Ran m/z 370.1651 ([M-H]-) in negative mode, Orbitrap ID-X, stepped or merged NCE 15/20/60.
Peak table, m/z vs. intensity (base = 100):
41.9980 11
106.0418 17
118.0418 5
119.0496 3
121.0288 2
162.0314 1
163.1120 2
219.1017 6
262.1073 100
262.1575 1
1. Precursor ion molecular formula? C21H24NO5-
2. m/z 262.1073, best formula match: C14H16NO4-
3. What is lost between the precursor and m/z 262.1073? C7H8O
4. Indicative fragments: 41.9980 = cyanate
5. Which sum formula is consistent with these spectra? C21H25NO5
6. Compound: Z-TYR(TBU)-OH
7. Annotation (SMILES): CC(C)(C)Oc1ccc(CC(NC(=O)OCc2ccccc2)C(=O)O)cc1
